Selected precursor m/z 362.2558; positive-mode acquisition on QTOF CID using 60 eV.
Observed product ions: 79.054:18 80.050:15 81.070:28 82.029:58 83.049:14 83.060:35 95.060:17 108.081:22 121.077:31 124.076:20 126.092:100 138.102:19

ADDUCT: [M+H]+
FRAGMENTS: 126.092 C7H12NO+; 121.077 C7H9N2+; 83.060 C4H7N2+; 82.029 C4H4NO+; 81.070 C6H9+
FORMULA: C19H31N5O2
RDBE: 7
SMILES: Cc1cnn(C2CN(C(=O)CC3CCCN(C(=O)NCC(C)C)C3)C2)c1
